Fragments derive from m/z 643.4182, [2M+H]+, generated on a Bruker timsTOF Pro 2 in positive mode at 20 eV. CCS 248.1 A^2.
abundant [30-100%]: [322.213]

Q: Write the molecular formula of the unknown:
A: C17H27N3O3
Q: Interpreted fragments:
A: 322.213 C17H28N3O3+
